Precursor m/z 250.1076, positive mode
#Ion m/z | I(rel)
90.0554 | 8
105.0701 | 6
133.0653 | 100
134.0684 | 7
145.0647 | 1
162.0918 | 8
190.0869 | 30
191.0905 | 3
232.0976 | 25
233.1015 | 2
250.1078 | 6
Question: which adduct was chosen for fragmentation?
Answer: [M+H]+
Question: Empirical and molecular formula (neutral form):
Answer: C13H15NO4
Question: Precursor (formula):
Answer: C13H16NO4+
Question: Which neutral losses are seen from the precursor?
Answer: H2O (water) to 232.0976; C2H4O2 (acetic acid) to 190.0869
Question: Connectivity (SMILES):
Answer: O=C(O)CCNC(=O)C1CCOc2ccccc21
Question: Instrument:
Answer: Bruker timsTOF Pro 2
Question: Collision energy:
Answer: 20 eV
Question: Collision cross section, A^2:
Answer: 153.8
